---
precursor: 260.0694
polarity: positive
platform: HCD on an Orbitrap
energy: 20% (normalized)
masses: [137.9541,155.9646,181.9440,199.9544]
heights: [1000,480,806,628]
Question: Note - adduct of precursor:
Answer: [M+Na]+
Question: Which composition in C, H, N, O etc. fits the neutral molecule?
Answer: C12H12FNO3
